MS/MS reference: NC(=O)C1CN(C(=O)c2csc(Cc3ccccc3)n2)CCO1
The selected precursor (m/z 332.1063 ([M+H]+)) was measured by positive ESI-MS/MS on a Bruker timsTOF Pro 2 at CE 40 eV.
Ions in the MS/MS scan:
91.0549:6 134.0194:14 174.0380:5 202.0329:100 204.0301:5
